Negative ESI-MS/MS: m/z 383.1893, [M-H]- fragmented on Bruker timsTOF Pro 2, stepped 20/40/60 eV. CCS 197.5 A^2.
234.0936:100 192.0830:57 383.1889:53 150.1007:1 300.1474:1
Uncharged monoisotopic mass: 384.1962
Candidate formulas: C21H25FN4O2 (+1.1 ppm), C18H29ClF4N2 (+2.7 ppm), C14H22F2N10O (+5.1 ppm); 69 CHNOPSFCl formulas within 10 ppm
Which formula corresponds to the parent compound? C21H25FN4O2
Precursor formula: C21H24FN4O2-
Assign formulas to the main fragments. 234.0936 C13H13FNO2-, 192.0830 C11H11FNO-
What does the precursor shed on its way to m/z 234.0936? C8H11N3
Resolved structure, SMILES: Cc1cc(CNC(=O)C2CCC(=O)N(C3CC3)C2c2ccnn2C)ccc1F
